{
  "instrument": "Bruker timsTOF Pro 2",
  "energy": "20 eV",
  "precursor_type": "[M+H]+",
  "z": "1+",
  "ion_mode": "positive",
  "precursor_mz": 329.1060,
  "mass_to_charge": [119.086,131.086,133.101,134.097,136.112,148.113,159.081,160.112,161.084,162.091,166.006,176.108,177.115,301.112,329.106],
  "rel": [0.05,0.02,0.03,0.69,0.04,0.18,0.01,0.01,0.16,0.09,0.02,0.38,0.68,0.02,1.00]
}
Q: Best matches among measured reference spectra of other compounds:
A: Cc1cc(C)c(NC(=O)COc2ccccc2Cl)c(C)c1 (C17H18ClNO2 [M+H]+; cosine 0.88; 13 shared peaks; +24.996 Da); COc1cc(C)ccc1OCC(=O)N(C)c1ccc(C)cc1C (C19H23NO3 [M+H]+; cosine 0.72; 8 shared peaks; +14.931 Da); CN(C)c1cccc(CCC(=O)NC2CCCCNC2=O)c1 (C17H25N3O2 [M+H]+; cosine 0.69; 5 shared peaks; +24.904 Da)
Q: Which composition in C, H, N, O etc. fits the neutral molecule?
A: C18H17ClN2O2
Q: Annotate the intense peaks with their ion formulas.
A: 176.108 C11H14NO+; 162.091 C10H12NO+; 148.113 C10H14N+; 134.097 C9H12N+; 119.086 C9H11+
Q: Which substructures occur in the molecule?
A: amide, nitrile, benzene ring, aryl chloride
Q: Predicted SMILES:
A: Cc1cc(C)c(NC(=O)COc2ccc(C#N)cc2Cl)c(C)c1
